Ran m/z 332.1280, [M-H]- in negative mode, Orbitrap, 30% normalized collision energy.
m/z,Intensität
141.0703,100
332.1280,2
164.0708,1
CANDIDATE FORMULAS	C11H25F2N3O2S2 (-1.0 ppm), C11H20ClF4N5 (+2.8 ppm), C13H20F5NO3 (-3.2 ppm), C21H19NO3 (-3.7 ppm), C9H16F5N7O (+4.9 ppm); 29 CHNOPSFCl formulas within 5 ppm
FORMULA	C21H19NO3
PRECURSOR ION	C21H18NO3-
GROUPS	ester; amide; benzene ring
SMILES	N(C(=O)Cc1ccc2ccccc2c1)c1ccc(C(=O)OCC)cc1
